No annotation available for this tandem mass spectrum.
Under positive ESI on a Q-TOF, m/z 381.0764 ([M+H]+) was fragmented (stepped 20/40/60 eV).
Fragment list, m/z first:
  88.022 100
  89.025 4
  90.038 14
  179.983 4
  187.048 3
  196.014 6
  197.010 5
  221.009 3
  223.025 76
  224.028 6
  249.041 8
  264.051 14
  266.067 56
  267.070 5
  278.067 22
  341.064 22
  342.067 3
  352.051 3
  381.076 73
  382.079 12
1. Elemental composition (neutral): C14H16ClF3N4OS
2. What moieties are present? amide, secondary amine, thioether, pyridine, piperazine, trifluoromethyl, aryl chloride
3. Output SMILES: O=C(C1CSCN1)N1CCN(c2ncc(C(F)(F)F)cc2Cl)CC1
4. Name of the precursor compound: 1-[3-chloro-5-(trifluoromethyl)pyridin-2-yl]-4-(1,3-thiazolidine-4-carbonyl)piperazine
